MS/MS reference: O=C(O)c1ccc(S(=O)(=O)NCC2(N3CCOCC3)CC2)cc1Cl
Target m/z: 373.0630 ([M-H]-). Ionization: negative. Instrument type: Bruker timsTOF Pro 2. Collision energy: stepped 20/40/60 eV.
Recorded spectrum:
LOW ABUNDANCE	138.984 160.088 294.089
LESS ABUNDANT	164.083
ABUNDANT	293.096 329.073
Collision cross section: 190.7
